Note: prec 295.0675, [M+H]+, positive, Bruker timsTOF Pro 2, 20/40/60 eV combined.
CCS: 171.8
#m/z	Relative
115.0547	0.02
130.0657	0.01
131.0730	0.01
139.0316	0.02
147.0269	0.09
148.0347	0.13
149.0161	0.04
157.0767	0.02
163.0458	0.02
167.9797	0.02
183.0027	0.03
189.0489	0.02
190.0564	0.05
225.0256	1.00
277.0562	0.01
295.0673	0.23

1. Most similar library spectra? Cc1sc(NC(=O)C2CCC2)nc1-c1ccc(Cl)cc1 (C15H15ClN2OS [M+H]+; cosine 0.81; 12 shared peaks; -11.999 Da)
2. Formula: C14H15ClN2OS
3. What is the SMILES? Cc1sc(NC(=O)C(C)C)nc1-c1ccc(Cl)cc1
4. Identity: N-[4-(4-chlorophenyl)-5-methyl-1,3-thiazol-2-yl]-2-methylpropanamide
